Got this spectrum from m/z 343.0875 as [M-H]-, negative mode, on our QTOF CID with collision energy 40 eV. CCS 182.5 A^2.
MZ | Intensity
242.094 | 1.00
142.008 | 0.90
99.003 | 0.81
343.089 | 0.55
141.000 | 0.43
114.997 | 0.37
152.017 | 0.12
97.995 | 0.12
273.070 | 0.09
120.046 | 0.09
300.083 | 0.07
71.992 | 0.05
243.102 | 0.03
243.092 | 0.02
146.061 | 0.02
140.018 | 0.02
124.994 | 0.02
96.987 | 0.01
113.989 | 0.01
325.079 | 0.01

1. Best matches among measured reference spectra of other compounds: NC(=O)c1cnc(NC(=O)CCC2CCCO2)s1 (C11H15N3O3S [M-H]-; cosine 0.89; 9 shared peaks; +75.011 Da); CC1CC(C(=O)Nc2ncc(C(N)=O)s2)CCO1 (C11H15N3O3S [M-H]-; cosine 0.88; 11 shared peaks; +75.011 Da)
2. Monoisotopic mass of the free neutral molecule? 344.0943
3. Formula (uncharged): C16H16N4O3S
4. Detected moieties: amide, benzene ring, pyrrolidine, thiazole
5. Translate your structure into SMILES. NC(=O)c1cnc(NC(=O)C2CCCN2C(=O)c2ccccc2)s1
